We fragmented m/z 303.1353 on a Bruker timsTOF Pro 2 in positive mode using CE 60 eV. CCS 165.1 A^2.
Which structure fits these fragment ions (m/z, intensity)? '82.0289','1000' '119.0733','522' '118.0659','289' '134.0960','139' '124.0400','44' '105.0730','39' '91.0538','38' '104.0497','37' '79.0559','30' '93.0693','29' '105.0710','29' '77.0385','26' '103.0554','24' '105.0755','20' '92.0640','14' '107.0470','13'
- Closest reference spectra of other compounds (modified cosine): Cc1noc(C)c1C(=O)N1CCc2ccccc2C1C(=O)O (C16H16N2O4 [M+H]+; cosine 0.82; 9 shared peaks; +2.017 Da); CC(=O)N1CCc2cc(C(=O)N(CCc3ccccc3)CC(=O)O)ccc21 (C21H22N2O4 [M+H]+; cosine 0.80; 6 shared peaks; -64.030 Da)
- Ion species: [M+H]+
- Neutral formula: C16H18N2O4
- Determine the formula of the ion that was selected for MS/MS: C16H19N2O4+
- What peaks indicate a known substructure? 91.0538 = benzyl/tropylium, 77.0385 = phenyl
- Enter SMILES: OC(=O)C(Cc1ccccc1)N(C)C(=O)c1c(C)noc1C
